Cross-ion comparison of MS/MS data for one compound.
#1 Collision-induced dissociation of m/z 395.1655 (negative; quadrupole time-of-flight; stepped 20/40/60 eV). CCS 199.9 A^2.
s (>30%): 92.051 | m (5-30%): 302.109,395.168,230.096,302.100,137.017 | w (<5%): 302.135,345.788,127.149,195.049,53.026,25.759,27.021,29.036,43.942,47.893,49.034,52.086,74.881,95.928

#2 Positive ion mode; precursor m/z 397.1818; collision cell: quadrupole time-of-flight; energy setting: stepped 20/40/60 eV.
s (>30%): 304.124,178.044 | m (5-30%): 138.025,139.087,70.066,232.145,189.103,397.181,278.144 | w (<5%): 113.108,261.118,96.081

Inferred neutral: 396.1728 from 395.1655 as [M-H]-; 396.1745 from 397.1818 as [M+H]+
Molecular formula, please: C20H24N6OS. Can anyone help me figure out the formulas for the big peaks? from the [M+H]+ precursor, 304.124 C14H18N5OS+; 178.044 C8H8N3S+; 139.087 C7H11N2O+; 138.025 C6H6N2S+; 70.066 C4H8N+. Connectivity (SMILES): Cn1cc(-c2csc(CN3CCC(NC(=O)Nc4ccccc4)CC3)n2)cn1.
